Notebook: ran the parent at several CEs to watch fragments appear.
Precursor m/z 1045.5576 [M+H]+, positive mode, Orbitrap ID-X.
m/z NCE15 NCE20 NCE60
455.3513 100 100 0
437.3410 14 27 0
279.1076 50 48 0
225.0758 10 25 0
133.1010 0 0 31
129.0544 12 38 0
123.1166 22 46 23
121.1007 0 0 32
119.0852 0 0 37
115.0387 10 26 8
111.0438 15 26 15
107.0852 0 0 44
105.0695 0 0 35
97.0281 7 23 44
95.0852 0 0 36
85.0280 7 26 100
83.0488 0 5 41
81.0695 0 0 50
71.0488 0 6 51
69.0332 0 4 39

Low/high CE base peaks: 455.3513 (C30H47O3+) / 85.0280 (C4H5O2+).
Q: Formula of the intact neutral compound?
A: C52H84O21
Q: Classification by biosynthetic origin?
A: Terpenoids > Triterpenoids
Q: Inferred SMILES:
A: CC(C)=CC1CC(C)(O)C2C3CCC4C5(C)CCC(OC6OCC(O)C(OC7OC(CO)C(O)C(O)C7OC7OCC(O)C(O)C7O)C6OC6OC(C)C(O)C(O)C6O)C(C)(C)C5CCC4(C)C34COC2(C4)O1
Q: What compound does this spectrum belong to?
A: Jujuboside B
